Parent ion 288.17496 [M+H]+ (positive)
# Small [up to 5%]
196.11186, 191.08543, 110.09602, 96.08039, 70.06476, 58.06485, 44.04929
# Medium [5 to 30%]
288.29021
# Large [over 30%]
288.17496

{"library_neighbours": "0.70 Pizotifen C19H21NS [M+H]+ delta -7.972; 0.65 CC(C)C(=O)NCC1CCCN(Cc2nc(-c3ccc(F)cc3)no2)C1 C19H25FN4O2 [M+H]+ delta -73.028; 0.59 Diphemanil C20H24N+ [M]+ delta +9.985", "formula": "C21H21N", "fragments": "96.08039 C6H10N+, 58.06485 C3H8N+", "name": "Cyproheptadine", "smiles": "CN1CCC(=C2c3ccccc3C=Cc3ccccc32)CC1", "instrument": "Orbitrap ID-X", "collision_energy": "NCE 20%"}
